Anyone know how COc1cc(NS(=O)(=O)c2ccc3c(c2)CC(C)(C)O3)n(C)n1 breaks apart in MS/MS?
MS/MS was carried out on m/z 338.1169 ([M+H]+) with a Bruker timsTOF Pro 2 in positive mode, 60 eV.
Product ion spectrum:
67.0296 / 0.129 <C3H3N2+>
77.0392 / 0.096 <C6H5+>
91.0547 / 0.548 <C7H7+>
99.0557 / 0.501 <C4H7N2O+>
103.0550 / 0.097 <C8H7+>
104.0624 / 0.104 <C8H8+>
107.0497 / 0.114 <C7H7O+>
117.0702 / 0.181 <C9H9+>
119.0861 / 0.133 <C9H11+>
126.0666 / 1.000 <C5H8N3O+>
132.0577 / 0.105
147.0806 / 0.094 <C10H11O+>
Ion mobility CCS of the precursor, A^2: 183.1
